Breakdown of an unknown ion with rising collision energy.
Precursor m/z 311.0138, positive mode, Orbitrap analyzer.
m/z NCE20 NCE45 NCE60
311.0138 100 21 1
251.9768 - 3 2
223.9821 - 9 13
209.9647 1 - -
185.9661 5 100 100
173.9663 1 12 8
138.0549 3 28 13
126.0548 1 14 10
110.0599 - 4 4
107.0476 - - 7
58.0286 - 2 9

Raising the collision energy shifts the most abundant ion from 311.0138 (C11H12BrN4O2+) to 185.9661 (C5H5BrN3+).
The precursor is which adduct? [M+H]+
Which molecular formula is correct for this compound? C11H11BrN4O2
Tentative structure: n1cc(Br)cnc1N1CC2C(=O)N(C)C(=O)C2C1
